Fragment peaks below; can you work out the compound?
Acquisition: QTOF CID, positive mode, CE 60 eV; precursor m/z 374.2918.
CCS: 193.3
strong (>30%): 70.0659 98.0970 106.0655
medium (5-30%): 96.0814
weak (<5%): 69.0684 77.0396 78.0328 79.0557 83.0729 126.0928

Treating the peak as [M+H]+ leaves a neutral of 374.2918 - 1.0073 = 373.2845 Da.
Formula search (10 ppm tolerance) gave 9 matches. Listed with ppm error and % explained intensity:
C21H35N5O +1.0 ppm, 100%
C18H36FN5O2 -2.1 ppm, 81%
C21H40FNOS +8.2 ppm, 81%
Looks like C21H35N5O is the answer: fragments fit, +1.0 ppm, RDBE 7.
Can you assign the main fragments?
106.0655 C7H8N+, loss of C14H28N4O
98.0970 C6H12N+, loss of C15H24N4O
96.0814 C6H10N+, loss of C15H26N4O
79.0557 C6H7+, loss of C15H29N5O
70.0659 C4H8N+, loss of C17H28N4O
Annotated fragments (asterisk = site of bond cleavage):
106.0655 *C(C)c1cccnc1
98.0970 *C1CCN(C)CC1
96.0814 *C1CCN(C)CC1
The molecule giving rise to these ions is CCN(C(=O)NC1CCN(C2CCN(C)CC2)CC1)C(C)c1cccnc1 (C21H35N5O).
